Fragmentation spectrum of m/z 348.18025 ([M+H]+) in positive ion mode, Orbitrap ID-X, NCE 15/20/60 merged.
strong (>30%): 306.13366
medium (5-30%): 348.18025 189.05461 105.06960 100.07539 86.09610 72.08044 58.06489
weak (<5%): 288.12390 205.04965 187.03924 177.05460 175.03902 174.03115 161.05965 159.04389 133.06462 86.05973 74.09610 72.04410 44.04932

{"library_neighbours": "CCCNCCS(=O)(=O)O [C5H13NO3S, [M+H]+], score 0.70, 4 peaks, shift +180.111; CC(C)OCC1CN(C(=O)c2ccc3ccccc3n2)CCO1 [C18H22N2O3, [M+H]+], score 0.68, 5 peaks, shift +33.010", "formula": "C19H25NO5", "smiles": "CCN(CC)C(=O)COc1ccc2oc(C)c(C(=O)OC(C)C)c2c1"}
